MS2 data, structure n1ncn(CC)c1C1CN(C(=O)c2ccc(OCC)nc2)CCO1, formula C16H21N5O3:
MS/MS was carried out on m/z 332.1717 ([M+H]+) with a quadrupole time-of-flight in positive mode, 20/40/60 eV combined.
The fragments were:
big peaks (>30%): 122.024 150.055 332.173. mid-size peaks (5-30%): 94.029 95.049. small peaks (<5%): 160.087 242.150.
